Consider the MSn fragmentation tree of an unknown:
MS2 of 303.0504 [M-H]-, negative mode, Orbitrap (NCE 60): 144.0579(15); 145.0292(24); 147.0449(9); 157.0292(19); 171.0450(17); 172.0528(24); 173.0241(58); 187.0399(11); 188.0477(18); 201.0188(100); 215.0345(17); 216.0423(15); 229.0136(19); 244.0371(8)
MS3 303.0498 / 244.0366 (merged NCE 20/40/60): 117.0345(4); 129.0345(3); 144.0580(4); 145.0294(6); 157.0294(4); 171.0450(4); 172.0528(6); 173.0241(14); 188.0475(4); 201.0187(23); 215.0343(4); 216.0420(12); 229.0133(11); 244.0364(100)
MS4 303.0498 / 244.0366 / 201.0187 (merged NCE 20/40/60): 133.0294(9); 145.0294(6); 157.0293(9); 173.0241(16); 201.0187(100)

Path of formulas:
C15H11O7-, minus C2H3O2 gives C13H8O5-, minus C2H3O gives C11H5O4-
{"formula": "C15H12O7", "class": "Organoheterocyclic compounds > Benzopyrans > 1-benzopyrans", "smiles": "COc1cc2oc3c(c(=O)c2c(C(=O)O)c1O)COC(C)=C3"}
